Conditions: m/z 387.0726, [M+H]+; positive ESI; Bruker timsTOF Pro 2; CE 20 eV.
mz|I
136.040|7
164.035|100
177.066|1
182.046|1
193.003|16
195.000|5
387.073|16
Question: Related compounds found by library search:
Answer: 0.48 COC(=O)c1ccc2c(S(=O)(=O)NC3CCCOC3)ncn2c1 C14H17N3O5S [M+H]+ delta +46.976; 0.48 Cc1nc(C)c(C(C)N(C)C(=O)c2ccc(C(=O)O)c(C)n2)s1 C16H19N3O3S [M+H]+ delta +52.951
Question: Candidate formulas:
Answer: C12H12ClFN8O4 (-0.2 ppm), C16H6F4N8 (+0.4 ppm), C17H14ClF3N2O3 (+2.1 ppm), C15H11ClF4N6 (-4.3 ppm), C16H6N10O3 (+7.5 ppm); 206 CHNOPSFCl formulas within 10 ppm
Question: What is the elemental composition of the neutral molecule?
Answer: C17H14ClF3N2O3
Question: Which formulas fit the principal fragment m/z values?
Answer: 193.003 C8H5ClF3+, 164.035 C8H6NO3+, 136.040 C7H6NO2+
Question: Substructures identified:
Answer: amide; benzene ring; pyridine; trifluoromethyl; aryl chloride
Question: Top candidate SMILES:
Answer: CN(C(=O)c1ccc2c(n1)OCCO2)C(c1ccc(Cl)cc1)C(F)(F)F
